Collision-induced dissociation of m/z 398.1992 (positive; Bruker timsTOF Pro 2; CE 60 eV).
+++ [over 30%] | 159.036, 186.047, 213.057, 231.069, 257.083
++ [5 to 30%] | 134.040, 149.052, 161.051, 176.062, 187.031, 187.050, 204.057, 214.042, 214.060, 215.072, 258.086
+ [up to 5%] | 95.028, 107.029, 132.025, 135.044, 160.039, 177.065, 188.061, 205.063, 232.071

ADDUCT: [M+H]+
NEUTRAL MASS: 397.1914
PRECURSOR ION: C21H25FN5O2+
FORMULA: C21H24FN5O2
RDBE: 12
SMILES: CC(C(=O)NC1CCCCCC1)n1cnc2c(cnn2-c2ccc(F)cc2)c1=O
NAME: N-cycloheptyl-2-[1-(4-fluorophenyl)-4-oxo-1H,4H,5H-pyrazolo[3,4-d]pyrimidin-5-yl]propanamide
